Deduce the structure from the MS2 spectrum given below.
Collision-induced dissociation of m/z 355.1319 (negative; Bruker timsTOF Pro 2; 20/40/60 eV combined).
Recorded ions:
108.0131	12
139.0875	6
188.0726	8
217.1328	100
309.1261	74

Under [M+HCOO]-, neutral M equals 355.1319 - 44.9982 = 310.1337 Da.
Mass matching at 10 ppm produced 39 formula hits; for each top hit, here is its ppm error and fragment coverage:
C16H15FN6 -1.7 ppm, 100%
C15H19FN2O4 +2.6 ppm, 100%
C15H22N2O3S -4.6 ppm, 100%
Fragment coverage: C15H22N2O3S equals C16H15FN6. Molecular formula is C15H22N2O3S (-4.6 ppm, RDBE 6).
Consistent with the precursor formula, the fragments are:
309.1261 C15H21N2O3S-, loss of formic acid from the adduct (CH2O2)
217.1328 C13H17N2O-, loss of C3H6O4S
139.0875 C7H11N2O-, loss of C9H12O4S
108.0131 C2H6NO2S-, loss of C14H17NO3
Taken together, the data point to CCS(=O)(=O)N1CCCCC1CNC(=O)c1ccccc1 (C15H22N2O3S).
